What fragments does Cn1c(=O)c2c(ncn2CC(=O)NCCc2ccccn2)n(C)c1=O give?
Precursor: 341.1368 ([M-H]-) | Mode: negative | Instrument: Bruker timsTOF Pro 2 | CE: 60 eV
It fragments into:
big peaks, above 30% of base peak | 122.0355 / 164.0341 / 179.0566
mid-size peaks, 5-30% | 79.0290 / 93.0336 / 108.0570 / 135.0317 / 136.0506 / 179.0618
small peaks, below 5% | 135.0442
CCS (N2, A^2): 183.5
